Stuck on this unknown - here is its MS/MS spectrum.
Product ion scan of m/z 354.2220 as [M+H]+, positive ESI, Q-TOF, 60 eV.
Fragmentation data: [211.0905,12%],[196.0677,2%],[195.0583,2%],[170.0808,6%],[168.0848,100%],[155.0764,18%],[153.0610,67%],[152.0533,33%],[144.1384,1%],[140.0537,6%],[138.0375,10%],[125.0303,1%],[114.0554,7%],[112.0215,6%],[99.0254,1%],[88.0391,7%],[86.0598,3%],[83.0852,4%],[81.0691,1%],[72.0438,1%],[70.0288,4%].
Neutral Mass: 353.2137
Precursor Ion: C18H32N3O2S+
Fragments: 211.0905 C10H15N2OS+, 168.0848 C9H14NS+, 155.0764 C8H13NS+, 153.0610 C8H11NS+, 152.0533 C8H10NS+, 138.0375 C7H8NS+, 114.0554 C5H8NO2+, 88.0391 C3H6NO2+
Formula: C18H31N3O2S
Rdbe: 5
Groups: urea; morpholine; thiazole
Smiles: CC(C)CC1COCCN1C(=O)NCCc1nc(C(C)(C)C)cs1
